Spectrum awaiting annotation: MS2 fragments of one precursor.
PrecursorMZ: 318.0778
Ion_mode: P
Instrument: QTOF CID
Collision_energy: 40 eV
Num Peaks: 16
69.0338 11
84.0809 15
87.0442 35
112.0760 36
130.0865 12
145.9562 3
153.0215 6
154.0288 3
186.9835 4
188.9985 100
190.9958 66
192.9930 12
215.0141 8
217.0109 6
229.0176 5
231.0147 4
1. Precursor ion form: [M+H]+
2. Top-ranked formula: C13H17Cl2N3O2
3. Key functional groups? carboxylic acid, tertiary amine, aniline nitrogen, pyridine, piperazine, aryl chloride
4. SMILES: c1(N2CCN(CCCC(=O)O)CC2)ncc(Cl)cc1Cl
5. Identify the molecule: 4-[4-(3,5-dichloropyridin-2-yl)piperazin-1-yl]butanoic acid
